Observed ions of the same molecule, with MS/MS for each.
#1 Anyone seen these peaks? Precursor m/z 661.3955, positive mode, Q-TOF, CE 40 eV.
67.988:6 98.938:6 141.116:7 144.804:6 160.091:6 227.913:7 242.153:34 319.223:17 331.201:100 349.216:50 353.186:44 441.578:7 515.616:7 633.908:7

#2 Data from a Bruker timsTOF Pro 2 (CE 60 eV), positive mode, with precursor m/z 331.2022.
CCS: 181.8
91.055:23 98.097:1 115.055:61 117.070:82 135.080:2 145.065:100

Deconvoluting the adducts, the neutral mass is 330.1941 from 661.3955 as [2M+H]+; 330.1949 from 331.2022 as [M+H]+.
1. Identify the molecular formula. C19H26N2O3
2. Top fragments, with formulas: from the [2M+H]+ precursor, 331.201 C19H27N2O3+, 242.153 C16H20NO+, 67.988 C3O2+
3. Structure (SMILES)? CN(CC(=O)O)C1CCCN(C(=O)c2ccc3c(c2)CCC3)CC1
